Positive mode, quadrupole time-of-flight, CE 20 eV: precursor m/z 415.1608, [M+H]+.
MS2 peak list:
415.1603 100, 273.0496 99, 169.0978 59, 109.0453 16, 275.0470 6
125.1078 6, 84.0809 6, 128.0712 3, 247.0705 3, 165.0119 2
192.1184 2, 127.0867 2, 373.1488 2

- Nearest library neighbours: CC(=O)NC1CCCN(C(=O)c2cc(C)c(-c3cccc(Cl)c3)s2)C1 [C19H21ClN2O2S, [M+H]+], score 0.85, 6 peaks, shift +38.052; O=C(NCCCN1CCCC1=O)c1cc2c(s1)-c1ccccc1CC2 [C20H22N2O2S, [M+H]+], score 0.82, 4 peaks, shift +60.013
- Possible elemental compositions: C22H29Cl2FO2 (+1.6 ppm), C21H23FN4O2S (+2.3 ppm), C23H21F3N2O2 (-4.8 ppm), C15H25ClF6N2O2 (+6.4 ppm), C15H22N6O8 (+8.7 ppm); 166 CHNOPSFCl formulas within 10 ppm
- Candidate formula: C21H23FN4O2S
- Propose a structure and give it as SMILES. CC(=O)NC1CCCN(C(=O)c2cc3c(C)nn(Cc4ccc(F)cc4)c3s2)C1
